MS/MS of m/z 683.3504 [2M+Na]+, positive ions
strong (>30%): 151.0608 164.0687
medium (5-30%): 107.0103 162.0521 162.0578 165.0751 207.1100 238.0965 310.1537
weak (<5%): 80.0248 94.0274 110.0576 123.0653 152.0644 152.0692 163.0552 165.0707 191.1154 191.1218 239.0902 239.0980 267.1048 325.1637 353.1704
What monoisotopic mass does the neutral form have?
330.1804
What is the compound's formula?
C16H22N6O2
Product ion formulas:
353.1704 C16H22N6NaO2+; 191.1154 C9H16N2NaO+; 164.0687 C7H11NNaO2+; 151.0608 C6H7N4O+; 107.0103 C4H4NaO2+
Please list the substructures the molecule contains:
amide; alcohol; benzene ring; piperidine
Elucidated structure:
c1ccccc1-n1nnnc1N1CCCC(O)(CC(=O)N(C)C)C1
Which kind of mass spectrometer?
Bruker timsTOF Pro 2
Collision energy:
60 eV
Collision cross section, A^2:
250.4
